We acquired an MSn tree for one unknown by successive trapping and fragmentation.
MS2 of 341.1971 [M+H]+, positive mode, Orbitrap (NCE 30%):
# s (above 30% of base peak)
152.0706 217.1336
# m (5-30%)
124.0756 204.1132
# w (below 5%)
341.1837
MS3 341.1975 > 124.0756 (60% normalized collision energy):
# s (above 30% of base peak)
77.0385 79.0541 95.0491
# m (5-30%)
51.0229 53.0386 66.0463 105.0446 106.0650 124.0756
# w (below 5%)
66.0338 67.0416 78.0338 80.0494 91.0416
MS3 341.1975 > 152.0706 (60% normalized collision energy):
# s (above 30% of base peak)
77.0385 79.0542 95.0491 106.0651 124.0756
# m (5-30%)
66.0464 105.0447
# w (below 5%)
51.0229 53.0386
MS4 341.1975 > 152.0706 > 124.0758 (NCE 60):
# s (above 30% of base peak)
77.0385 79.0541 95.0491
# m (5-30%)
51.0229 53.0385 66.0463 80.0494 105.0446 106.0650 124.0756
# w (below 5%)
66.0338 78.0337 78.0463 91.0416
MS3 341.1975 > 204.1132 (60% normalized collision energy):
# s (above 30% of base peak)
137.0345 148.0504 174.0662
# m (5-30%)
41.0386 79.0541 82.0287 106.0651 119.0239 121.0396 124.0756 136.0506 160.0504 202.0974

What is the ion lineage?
C19H25N4O2+ -(C8H11NO)-> C11H14N3O+
Formula	C19H24N4O2
Smiles	n1cc(C)cc(C)c1C(=O)N1CCCCC1c1nnc(C2CCC2)o1
